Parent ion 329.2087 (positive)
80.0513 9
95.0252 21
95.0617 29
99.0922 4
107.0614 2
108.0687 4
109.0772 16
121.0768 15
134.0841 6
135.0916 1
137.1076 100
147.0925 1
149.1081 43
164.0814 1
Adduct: [M+H]+
Candidate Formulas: C17H24N6O (+0.8 ppm), C16H28F4O2 (-3.4 ppm), C16H29ClN4O (-4.8 ppm), C10H29N6O4P (+8.0 ppm); 25 CHNOPSFCl formulas within 10 ppm
Formula: C17H24N6O
Precursor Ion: C17H25N6O+
Name: 1-({2-methyl-5H,6H,7H,8H-imidazo[1,2-a]pyridin-3-yl}methyl)-4-(1H-pyrazole-4-carbonyl)piperazine
Smiles: Cc1nc2n(c1CN1CCN(C(=O)c3cn[nH]c3)CC1)CCCC2
Instrument: Bruker timsTOF Pro 2
Collision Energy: 60 eV
Ccs: 203.3
